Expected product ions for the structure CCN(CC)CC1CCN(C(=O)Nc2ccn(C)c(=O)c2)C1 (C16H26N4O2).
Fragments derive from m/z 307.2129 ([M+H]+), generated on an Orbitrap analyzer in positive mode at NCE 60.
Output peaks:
42.0337 2 C2H4N+
55.0540 3 C4H7+
56.0492 5 C3H6N+
80.0492 2 C5H6N+
84.0805 17 C5H10N+
86.0961 27 C5H12N+
151.0501 100 C7H7N2O2+
